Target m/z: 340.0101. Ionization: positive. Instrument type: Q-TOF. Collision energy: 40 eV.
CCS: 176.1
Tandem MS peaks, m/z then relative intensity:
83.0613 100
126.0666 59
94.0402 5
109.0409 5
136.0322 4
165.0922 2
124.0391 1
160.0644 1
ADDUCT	[M+H]+
NEUTRAL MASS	339.0019
PRECURSOR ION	C13H12BrFN3O2+
FRAGMENTS	126.0666 C5H8N3O+; 94.0402 C4H4N3+; 83.0613 C4H7N2+
FORMULA	C13H11BrFN3O2
RDBE	9
GROUPS	amide, benzene ring, pyrazole, aryl fluoride, aryl bromide
SMILES	C1(NC(=O)c2ccnn2C)COc2cc(F)c(Br)cc21
